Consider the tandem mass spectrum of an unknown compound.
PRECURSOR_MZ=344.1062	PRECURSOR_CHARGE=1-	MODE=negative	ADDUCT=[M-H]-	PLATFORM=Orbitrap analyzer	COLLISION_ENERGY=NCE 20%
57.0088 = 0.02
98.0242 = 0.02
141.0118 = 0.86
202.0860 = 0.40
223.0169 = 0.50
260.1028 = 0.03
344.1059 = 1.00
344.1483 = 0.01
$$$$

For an [M-H]- ion, the uncharged species has mass 344.1062 + 1.0073 = 345.1135 Da.
Searched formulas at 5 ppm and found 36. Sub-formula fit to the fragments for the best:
C11H22Cl2FN5O2 +0.1 ppm, 100%
C10H16FN9O2S +0.9 ppm, 100%
C17H19N3O3S -3.6 ppm, 100%
C9H21ClFN7O2S -4.4 ppm, 100%
Result: C17H19N3O3S (-3.6 ppm, RDBE 10). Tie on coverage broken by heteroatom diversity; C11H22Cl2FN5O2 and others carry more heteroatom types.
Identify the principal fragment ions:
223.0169 C9H7N2O3S-, loss of C8H11N
202.0860 C12H12NO2-, loss of C5H6N2OS
141.0118 C5H5N2OS-, loss of C12H13NO2
The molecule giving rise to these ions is Cc1ccc(NC(=O)CCC(=O)NNC(=O)c2cccs2)cc1C (C17H19N3O3S).
